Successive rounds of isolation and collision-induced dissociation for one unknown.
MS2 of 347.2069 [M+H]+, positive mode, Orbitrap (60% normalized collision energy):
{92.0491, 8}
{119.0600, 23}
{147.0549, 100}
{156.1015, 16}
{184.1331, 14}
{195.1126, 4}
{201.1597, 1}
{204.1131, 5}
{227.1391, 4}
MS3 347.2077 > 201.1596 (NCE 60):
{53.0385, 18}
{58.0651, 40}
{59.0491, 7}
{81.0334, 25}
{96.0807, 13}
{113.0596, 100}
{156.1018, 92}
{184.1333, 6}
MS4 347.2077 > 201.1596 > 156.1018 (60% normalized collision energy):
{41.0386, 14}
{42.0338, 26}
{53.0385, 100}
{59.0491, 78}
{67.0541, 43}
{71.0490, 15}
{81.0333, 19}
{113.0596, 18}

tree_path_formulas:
C18H27N4O3+ -(C8H6N2O)-> C10H21N2O2+ -(C2H7N)-> C8H14NO2+
formula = C18H26N4O3
smiles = COC(=O)C1CCN(CCCNC(=O)c2cc3c(ccn3C)[nH]2)CC1
